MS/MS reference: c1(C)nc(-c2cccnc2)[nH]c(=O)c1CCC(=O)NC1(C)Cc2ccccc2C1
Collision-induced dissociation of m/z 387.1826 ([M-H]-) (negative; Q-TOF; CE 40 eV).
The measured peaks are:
picco 198.0682: 5
picco 199.0752: 18
picco 212.0834: 46
picco 225.0547: 21
picco 239.0943: 11
picco 240.0780: 100
picco 257.1050: 19
picco 387.1840: 37
CCS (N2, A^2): 200.1
